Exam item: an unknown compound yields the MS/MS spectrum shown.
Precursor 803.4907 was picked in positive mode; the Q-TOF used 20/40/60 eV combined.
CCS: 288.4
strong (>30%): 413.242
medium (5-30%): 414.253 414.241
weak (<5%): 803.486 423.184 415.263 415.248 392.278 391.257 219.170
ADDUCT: [2M+Na]+
FORMULA: C22H34N2O4
SMILES: O(C)c1cc(C(C)NC(=O)CN2CCOC3(CCCCC3)C2)c(C)cc1OC
